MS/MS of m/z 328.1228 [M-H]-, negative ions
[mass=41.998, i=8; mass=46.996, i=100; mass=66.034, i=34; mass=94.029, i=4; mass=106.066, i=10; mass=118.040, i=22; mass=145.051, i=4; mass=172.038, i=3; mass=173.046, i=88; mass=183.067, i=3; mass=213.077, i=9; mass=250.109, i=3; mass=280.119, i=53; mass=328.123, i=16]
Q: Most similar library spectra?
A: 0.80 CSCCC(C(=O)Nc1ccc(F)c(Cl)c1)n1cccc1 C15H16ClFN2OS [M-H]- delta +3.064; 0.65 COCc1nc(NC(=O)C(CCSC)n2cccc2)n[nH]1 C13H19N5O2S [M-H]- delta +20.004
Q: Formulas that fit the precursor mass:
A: C13H25F2NO2S2 (+1.8 ppm), C12H24FNO6S (-2.3 ppm), C16H19N5OS (-2.9 ppm); 21 CHNOPSFCl formulas within 5 ppm
Q: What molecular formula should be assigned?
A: C16H19N5OS
Q: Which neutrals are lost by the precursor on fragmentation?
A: CH4S (methanethiol) to 280.119
Q: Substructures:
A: amide, thioether, pyridine
Q: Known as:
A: 4-(methylsulfanyl)-2-(1H-pyrrol-1-yl)-N-([1,2,4]triazolo[4,3-a]pyridin-3-ylmethyl)butanamide
Q: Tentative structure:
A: CSCCC(C(=O)NCc1nnc2ccccn12)n1cccc1
Q: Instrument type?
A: Orbitrap ID-X
Q: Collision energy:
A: 30% (normalized)
